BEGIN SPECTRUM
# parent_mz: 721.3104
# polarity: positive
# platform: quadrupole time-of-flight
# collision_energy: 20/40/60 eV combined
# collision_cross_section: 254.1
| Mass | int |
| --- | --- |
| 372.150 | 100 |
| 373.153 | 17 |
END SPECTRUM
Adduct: [2M+Na]+
Formula: C18H21F2N3O2
